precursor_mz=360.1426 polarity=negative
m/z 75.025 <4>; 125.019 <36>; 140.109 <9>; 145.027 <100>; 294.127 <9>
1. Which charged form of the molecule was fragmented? [M+HCOO]-
2. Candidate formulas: C14H17N7O2 (+0.1 ppm), C16H20F3NO2 (-0.7 ppm), C10H22FN3O7 (+0.7 ppm), C22H18FN (+6.6 ppm), C9H23FN5O4P (-8.8 ppm); 35 CHNOPSFCl formulas within 10 ppm
3. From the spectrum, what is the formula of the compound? C16H20F3NO2
4. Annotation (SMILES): O=C(NCC1CCCC(CO)C1)c1cccc(C(F)F)c1F
5. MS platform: Bruker timsTOF Pro 2
6. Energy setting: 40 eV
7. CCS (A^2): 181.3
